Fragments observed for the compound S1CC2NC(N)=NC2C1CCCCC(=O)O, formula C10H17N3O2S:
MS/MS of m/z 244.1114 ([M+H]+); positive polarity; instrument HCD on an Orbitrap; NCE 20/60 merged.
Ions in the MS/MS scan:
55.054   4 "C4H7+"; 60.056   3 "CH6N3+"; 79.054   5 "C6H7+"; 81.070   2 "C6H9+"; 96.056   12 "C4H6N3+";
97.011   6 "C5H5S+"; 101.017   4 "C3H5N2S+"; 105.070   4 "C8H9+"; 110.071   5 "C5H8N3+"; 123.026   12 "C7H7S+";
139.058   4 "C8H11S+"; 164.118   2 "C9H14N3+"; 180.113   4 "C9H14N3O+"; 226.101   6 "C10H16N3OS+"; 244.112   100 "C10H18N3O2S+"
